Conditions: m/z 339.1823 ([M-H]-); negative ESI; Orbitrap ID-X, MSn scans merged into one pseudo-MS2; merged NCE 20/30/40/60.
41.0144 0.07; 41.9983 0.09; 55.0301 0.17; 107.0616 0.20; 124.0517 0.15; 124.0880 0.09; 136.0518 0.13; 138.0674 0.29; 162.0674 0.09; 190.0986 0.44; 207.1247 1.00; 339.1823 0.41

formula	C19H24N4O2
groups	amide; benzene ring; piperidine; pyrimidine
smiles	Cc1ccc(CC(=O)NC2CCCN(c3nc(C)cc(=O)[nH]3)C2)cc1
